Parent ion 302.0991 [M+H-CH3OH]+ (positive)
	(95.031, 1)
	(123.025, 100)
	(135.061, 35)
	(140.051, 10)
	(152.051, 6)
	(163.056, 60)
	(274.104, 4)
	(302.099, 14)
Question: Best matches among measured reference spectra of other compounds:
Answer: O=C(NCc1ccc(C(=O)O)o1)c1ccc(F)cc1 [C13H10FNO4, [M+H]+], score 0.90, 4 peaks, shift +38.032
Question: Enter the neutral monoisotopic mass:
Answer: 333.1176
Question: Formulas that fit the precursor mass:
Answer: C18H17F2NO3 (+1.2 ppm), C8H24ClN7OS2 (+2.4 ppm), C10H24NO9P (-2.5 ppm), C16H14F3N5 (-6.3 ppm), C11H20FN7S2 (-7.6 ppm); 63 CHNOPSFCl formulas within 10 ppm
Question: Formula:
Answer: C18H17F2NO3
Question: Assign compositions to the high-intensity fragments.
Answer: 274.104 C16H14F2NO+, 135.061 C9H8F+, 123.025 C7H4FO+
Question: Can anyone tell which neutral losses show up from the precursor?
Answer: CO (carbon monoxide) to 274.104
Question: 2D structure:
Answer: COC(=O)C(CNC(=O)c1ccc(F)cc1)Cc1ccc(F)cc1
Question: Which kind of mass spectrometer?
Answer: Bruker timsTOF Pro 2
Question: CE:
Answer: 20 eV
Question: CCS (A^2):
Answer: 162.8
